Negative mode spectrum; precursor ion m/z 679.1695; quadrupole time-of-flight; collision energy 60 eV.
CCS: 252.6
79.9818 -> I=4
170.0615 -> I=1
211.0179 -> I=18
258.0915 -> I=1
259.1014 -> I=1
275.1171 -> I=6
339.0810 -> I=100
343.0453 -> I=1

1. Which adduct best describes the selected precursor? [2M-H]-
2. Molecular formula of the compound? C18H16N2O3S
3. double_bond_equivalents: 12
4. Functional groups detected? amide; sulfonamide; benzene ring
5. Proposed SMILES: Cc1ccc(NC(=O)c2ccc3ccccc3c2)cc1S(N)(=O)=O
